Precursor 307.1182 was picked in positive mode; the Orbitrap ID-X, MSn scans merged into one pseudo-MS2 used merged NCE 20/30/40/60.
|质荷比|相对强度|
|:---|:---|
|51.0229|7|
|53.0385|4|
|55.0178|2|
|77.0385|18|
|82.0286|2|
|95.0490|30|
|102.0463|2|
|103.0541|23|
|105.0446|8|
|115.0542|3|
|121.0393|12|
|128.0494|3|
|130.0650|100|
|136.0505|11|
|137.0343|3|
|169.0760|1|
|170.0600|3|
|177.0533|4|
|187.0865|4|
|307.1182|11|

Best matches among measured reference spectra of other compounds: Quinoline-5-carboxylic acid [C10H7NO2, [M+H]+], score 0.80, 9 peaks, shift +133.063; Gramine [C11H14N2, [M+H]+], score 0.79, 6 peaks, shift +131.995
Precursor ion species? [M+H]+
Deduce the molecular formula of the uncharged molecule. C17H14N4O2
Ring/double-bond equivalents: 13
Which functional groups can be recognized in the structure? benzene ring; pyridine; indole
What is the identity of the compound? 5-{5-[2-(1H-INDOL-3-YL)ETHYL]-1,2,4-OXADIAZOL-3-YL}-1,2-DIHYDROPYRIDIN-2-ONE
Inferred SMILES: O=c1ccc(-c2noc(CCc3c[nH]c4ccccc34)n2)c[nH]1
